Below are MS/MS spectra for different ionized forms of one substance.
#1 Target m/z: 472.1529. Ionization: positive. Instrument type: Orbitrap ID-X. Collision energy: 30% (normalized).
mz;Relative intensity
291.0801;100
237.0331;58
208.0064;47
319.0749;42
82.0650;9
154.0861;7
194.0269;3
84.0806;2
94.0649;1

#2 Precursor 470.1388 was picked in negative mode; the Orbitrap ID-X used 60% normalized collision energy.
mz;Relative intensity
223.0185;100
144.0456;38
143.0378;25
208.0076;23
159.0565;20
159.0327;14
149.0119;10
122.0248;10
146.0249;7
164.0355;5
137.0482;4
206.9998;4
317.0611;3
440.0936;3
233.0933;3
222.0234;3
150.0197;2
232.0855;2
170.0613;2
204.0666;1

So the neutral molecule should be 471.1456 from 472.1529 as [M+H]+, 471.1461 from 470.1388 as [M-H]-.
formula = C23H25N3O6S
fragments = from the [M+H]+ precursor, 319.0749 C15H15N2O4S+, 291.0801 C14H15N2O3S+, 237.0331 C10H9N2O3S+, 208.0064 C9H6NO3S+, 82.0650 C5H8N+
smiles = COc1ccc(NC(=O)C2CCN(S(=O)(=O)c3ccc4[nH]c(=O)ccc4c3)CC2)c(OC)c1
name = N-(2,4-dimethoxyphenyl)-1-[(2-oxo-1,2-dihydroquinolin-6-yl)sulfonyl]piperidine-4-carboxamide
